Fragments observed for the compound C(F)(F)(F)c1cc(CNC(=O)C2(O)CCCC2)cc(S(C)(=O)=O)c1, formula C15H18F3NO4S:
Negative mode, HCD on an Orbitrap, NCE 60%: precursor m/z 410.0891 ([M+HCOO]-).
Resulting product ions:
Peak m/z:
44.9978, 63.9620, 78.9854, 81.0341, 83.0498, 111.0447, 159.0423, 160.0137, 163.0008, 188.0686, 207.9806, 221.9963, 223.0040, 232.0245, 237.0197, 252.0308
Height:
5, 6, 21, 4, 12, 4, 3, 17, 3, 100, 3, 3, 64, 5, 3, 5
